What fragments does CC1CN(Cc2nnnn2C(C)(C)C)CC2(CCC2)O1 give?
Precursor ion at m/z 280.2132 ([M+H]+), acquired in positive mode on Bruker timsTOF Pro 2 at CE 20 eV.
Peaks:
154.1234 [100] C9H16NO+
196.1449 [4]
224.1512 [16] C10H18N5O+
280.2139 [5] C14H26N5O+
